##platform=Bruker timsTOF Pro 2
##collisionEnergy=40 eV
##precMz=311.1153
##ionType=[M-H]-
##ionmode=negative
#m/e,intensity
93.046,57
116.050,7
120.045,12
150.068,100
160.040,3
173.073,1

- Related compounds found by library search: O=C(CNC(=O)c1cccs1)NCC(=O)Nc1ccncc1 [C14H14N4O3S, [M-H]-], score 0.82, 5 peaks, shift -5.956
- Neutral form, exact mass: 312.1222
- Chemical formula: C16H16N4O3
- Propose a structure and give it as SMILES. O=C(CNC(=O)c1ccccc1)NCC(=O)Nc1cccnc1
